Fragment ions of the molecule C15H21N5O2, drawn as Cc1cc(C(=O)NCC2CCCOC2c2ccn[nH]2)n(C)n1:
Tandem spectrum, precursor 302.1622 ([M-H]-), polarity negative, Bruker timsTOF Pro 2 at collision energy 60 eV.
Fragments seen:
80.038 100
121.077 59
106.054 39
133.077 16
117.046 8
149.070 5
131.061 2
133.074 2
Collision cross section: 176.4
